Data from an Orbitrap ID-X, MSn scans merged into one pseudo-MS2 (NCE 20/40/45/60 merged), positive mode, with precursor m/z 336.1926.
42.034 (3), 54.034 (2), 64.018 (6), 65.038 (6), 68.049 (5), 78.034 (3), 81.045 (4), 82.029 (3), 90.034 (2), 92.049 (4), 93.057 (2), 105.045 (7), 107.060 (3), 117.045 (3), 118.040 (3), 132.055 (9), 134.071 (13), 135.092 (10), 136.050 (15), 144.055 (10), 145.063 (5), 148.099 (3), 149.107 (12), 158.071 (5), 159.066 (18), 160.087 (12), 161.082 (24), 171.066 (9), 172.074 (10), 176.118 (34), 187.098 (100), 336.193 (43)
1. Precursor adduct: [M+H]+
2. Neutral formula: C18H21N7
3. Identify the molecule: 4-cyclopropyl-2-methyl-6-(4-{pyrazolo[1,5-a]pyrazin-4-yl}piperazin-1-yl)pyrimidine
4. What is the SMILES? N1(c2nccn3nccc23)CCN(c2cc(C3CC3)nc(C)n2)CC1
